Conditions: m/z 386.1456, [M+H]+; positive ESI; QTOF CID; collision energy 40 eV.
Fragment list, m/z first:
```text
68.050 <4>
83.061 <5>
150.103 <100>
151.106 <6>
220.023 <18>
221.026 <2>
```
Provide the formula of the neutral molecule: C19H20FN5OS. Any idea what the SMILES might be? CCc1nc2n(n1)CCCC2NC(=O)c1csc(Cc2cccc(F)c2)n1.
